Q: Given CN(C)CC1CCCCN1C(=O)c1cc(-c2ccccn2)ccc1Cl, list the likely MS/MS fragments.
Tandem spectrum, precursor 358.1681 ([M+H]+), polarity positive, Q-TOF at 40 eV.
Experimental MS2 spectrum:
+++ (above 30% of base peak)	313.111 / 216.022
++ (5-30%)	188.027
CCS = 186.4
